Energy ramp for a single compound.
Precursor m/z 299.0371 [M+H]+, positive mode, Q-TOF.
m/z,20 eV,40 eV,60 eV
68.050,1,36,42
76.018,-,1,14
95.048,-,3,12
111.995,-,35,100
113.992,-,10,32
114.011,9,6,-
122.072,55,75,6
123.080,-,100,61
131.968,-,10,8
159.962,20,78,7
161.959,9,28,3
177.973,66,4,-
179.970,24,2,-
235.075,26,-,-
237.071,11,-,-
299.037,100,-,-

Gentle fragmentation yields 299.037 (C11H12ClN4O2S+) as the main ion, while stronger fragmentation makes 111.995 (C5H3ClN+) the main ion.
{"formula": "C11H11ClN4O2S", "smiles": "O=S(=O)(Cc1nc(C2CC2)n[nH]1)c1ncccc1Cl", "name": "3-chloro-2-[(3-cyclopropyl-1H-1,2,4-triazol-5-yl)methanesulfonyl]pyridine"}
